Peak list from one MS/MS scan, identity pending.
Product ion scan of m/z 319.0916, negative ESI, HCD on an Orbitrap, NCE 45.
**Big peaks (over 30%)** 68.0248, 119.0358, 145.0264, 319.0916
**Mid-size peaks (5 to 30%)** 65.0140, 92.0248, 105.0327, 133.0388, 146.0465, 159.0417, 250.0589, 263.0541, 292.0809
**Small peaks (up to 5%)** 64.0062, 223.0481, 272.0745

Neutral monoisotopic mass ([M-H]-): 319.0916 + 1.0073 = 320.0989 Da
5 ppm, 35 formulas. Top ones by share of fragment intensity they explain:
C11H12N8O4 +2.3 ppm, 85%
C14H11F3N6 -2.7 ppm, 100%
C9H17N6O5P -2.9 ppm, 81%
C9H14F2N8OS +2.9 ppm, 85%
C9H17FN8S2 -4.0 ppm, 81%
Assigned: C14H11F3N6; ppm error -2.7; rings + double bonds 11.
With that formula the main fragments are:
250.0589 C12H7F3N3-, loss of C2H3N3
159.0417 C6H3N6-, loss of C8H7F3
146.0465 C6H4N5-, loss of C8H6F3N
92.0248 C4H2N3-, loss of C10H8F3N3
68.0248 C2H2N3-, loss of C12H8F3N3
Spectrum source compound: FC(F)(F)c1cccc(CNc2cc(-n3cncn3)ncn2)c1, C14H11F3N6.
Isomers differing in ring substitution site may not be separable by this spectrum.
